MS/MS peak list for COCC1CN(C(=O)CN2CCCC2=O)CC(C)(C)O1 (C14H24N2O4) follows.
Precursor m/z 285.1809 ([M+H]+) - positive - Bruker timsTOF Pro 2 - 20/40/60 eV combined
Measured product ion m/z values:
{69.034, 31}[C4H5O+] {70.066, 133}[C4H8N+] {98.060, 1000}[C5H8NO+] {126.055, 437}[C6H8NO2+] {160.134, 118}[C8H18NO2+] {267.170, 313}[C14H23N2O3+] {285.181, 205}[C14H25N2O4+]
